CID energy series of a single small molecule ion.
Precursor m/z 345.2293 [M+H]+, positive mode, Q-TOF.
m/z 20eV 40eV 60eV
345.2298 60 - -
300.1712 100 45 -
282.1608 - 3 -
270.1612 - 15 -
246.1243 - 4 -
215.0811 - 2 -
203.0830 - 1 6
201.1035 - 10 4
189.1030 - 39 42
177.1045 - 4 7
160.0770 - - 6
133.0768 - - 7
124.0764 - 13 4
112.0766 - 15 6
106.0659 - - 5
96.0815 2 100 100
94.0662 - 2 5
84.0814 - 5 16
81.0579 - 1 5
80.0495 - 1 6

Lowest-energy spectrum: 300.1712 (C17H22N3O2+) on top. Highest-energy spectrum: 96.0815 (C6H10N+) on top.
Label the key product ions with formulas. 300.1712 C17H22N3O2+; 270.1612 C16H20N3O+; 189.1030 C11H13N2O+; 124.0764 C7H10NO+; 112.0766 C6H10NO+; 96.0815 C6H10N+; 84.0814 C5H10N+
MolecularFormula: C19H28N4O2
Give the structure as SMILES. CN(C)C1CCCN(CC(=O)Nc2cccc(N3CCCC3=O)c2)C1
